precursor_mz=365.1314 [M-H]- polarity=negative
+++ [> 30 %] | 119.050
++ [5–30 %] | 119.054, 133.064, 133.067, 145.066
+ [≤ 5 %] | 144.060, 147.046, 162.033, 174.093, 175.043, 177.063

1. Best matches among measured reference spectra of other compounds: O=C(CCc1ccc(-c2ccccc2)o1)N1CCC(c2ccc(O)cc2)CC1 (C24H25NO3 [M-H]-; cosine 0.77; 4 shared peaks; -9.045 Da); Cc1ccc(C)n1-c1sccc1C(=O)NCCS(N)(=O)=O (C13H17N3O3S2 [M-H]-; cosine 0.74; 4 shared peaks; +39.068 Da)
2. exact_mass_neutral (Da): 366.1380
3. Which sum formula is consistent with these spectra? C21H19FN2O3
4. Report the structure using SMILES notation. O=C(c1cc(-c2cccc(F)c2)no1)N1CCC(c2ccc(O)cc2)CC1
5. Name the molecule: 4-{1-[3-(3-fluorophenyl)-1,2-oxazole-5-carbonyl]piperidin-4-yl}phenol
6. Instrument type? Bruker timsTOF Pro 2
7. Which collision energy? 60 eV
8. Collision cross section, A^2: 189.0
